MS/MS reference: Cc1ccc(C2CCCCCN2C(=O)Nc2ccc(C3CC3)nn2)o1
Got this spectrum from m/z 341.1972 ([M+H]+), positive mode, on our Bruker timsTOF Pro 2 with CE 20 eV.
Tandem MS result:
HIGH (above 30% of base peak):
341.198 [C19H25N4O2+] / 136.087 [C7H10N3+] / 162.067 [C8H8N3O+] / 180.139 [C11H18NO+]
MID (5-30%):
163.112 [C11H15O+] / 84.081 [C5H10N+] / 98.097 [C6H12N+]
LOW (below 5%):
206.118 [C12H16NO2+]
CCS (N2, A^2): 185.6
